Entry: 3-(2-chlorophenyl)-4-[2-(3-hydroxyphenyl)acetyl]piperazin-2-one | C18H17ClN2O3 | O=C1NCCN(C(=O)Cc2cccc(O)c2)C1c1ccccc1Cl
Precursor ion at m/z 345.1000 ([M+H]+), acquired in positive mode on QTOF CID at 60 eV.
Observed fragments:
STRONG (over 30%) at m/z 107.050 [C7H7O+].
MEDIUM (5 to 30%) at m/z 77.039 [C6H5+],99.056 [C4H7N2O+],125.016 [C7H6Cl+],140.027 [C7H7ClN+],178.087 [C10H12NO2+].
WEAK (up to 5%) at m/z 71.061 [C3H7N2+],79.055 [C6H7+],103.054 [C8H7+],134.061 [C8H8NO+].
CCS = 177.6
